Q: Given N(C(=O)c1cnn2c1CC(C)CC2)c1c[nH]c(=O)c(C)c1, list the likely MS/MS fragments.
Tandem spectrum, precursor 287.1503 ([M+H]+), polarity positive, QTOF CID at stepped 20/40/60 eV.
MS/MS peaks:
81.0455|2 107.0611|3 121.0402|23 125.0716|5 133.0401|6 137.1079|5
151.0507|12 162.1031|2 163.0870|53 269.1401|4 287.1510|100
CCS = 176.7
